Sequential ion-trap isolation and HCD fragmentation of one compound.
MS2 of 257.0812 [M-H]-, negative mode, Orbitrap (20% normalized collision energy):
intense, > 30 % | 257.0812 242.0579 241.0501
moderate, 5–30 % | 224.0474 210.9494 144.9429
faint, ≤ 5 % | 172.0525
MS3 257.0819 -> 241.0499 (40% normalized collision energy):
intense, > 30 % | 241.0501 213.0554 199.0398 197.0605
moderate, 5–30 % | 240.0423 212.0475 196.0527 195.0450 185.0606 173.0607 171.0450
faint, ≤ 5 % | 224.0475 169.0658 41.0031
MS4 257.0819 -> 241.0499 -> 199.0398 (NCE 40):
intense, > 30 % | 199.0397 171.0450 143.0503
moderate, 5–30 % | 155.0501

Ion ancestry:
C15H13O4- -(CH4)-> C14H9O4- -(C2H2O)-> C12H7O3-
Q: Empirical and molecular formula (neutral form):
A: C15H14O4
Q: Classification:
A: Stilbenes
Q: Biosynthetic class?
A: Shikimates and Phenylpropanoids; Stilbenoids; Monomeric stilbenes
Q: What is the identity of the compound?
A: Rhapontigenin
Q: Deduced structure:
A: COc1ccc(C=Cc2cc(O)cc(O)c2)cc1O
Q: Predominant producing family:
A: Polygonaceae
